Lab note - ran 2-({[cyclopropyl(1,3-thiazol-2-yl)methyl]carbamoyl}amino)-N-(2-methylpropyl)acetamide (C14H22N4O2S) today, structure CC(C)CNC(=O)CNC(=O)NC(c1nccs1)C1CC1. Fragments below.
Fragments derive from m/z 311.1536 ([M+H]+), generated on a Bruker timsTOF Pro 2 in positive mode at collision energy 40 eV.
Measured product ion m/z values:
abundant, > 30 %	136.022 [C7H6NS+] 138.038 [C7H8NS+]
less abundant, 5–30 %	74.097 [C4H12N+] 123.014 [C6H5NS+] 131.118 [C6H15N2O+] 140.033
low abundance, ≤ 5 %	98.006 [C4H4NS+] 105.058 111.028
